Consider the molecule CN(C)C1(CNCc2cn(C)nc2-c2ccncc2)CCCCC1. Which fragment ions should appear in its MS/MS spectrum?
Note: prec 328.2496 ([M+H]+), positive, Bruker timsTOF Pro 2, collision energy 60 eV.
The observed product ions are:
Strong:
104.049 117.058 131.061 145.076 157.064 [C9H7N3+] 171.080 [C10H9N3+] 172.088 [C10H10N3+]
Medium:
95.086 [C7H11+] 105.045 [C6H5N2+] 118.065 129.058 143.060 [C9H7N2+] 143.073 155.061 [C10H7N2+] 170.071 [C10H8N3+]
CCS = 177.3
